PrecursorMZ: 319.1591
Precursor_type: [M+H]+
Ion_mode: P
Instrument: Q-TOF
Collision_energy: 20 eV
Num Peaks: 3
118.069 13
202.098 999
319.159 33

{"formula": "C16H22N4OS", "fragments": "202.098 C11H12N3O+", "name": "1-[3-(1H-1,3-benzodiazol-2-yl)propyl]-3-methyl-3-(thiolan-3-yl)urea", "smiles": "CN(C(=O)NCCCc1nc2ccccc2[nH]1)C1CCSC1"}
